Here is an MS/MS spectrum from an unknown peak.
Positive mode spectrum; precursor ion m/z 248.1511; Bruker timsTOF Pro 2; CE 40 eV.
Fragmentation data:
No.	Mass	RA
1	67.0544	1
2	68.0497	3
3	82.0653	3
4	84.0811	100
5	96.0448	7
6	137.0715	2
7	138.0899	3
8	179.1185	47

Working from [M+H]+: M = 248.1511 - 1.0073 = 247.1438 Da.
Candidate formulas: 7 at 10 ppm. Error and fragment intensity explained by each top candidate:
C12H17N5O +2.1 ppm, 100%
C9H18FN5O2 -2.5 ppm, 100%
C12H25NS2 +4.0 ppm, 65%
C10H22N3O2P -4.6 ppm, 70%
C11H21NO5 +7.5 ppm, 65%
Equal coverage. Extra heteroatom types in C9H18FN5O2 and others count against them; C12H17N5O stands (+2.1 ppm, RDBE 7).
Can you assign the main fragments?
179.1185 C10H15N2O+, loss of C2H3N3
96.0448 C5H6NO+, loss of C7H12N4
84.0811 C5H10N+, loss of C7H8N4O
82.0653 C5H8N+, loss of C7H10N4O
68.0497 C4H6N+, loss of C8H12N4O
The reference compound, N#CCCCC(=O)N1CCCC1Cn1ccnn1, has the formula C12H17N5O.
